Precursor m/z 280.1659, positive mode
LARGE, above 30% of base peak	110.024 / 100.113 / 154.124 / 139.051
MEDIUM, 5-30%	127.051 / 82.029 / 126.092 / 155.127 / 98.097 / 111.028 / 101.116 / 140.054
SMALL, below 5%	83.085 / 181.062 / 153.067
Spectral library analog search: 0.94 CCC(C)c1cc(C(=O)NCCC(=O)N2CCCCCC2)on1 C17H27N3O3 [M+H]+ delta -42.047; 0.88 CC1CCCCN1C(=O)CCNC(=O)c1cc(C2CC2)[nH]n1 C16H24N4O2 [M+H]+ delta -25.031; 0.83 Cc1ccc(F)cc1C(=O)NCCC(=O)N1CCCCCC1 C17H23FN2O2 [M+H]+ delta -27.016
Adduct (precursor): [M+H]+
Calc. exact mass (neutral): 279.1583
Possible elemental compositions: C14H21N3O3 (+1.2 ppm), C11H22FN3O4 (-2.9 ppm), C12H26NO4P (-4.7 ppm), C13H26ClNO3 (-5.4 ppm); 11 CHNOPSFCl formulas within 10 ppm
What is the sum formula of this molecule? C14H21N3O3
Key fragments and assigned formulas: 154.124 C9H16NO+; 110.024 C5H4NO2+; 100.113 C6H14N+
Identify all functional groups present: amide
Connectivity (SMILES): Cc1cc(C(=O)NCCC(=O)N2CCCCCC2)on1
MS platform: Bruker timsTOF Pro 2
Which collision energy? 40 eV
Collision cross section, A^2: 168.1
